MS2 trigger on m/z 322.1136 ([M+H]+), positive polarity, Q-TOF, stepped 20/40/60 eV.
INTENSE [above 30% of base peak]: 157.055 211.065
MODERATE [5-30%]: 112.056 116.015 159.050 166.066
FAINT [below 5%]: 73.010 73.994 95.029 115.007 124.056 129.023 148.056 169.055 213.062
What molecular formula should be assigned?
C14H16FN5OS
What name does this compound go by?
3-[(5-amino-4-cyclopropyl-4H-1,2,4-triazol-3-yl)sulfanyl]-N-(3-fluorophenyl)propanamide
Give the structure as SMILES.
Nc1nnc(SCCC(=O)Nc2cccc(F)c2)n1C1CC1
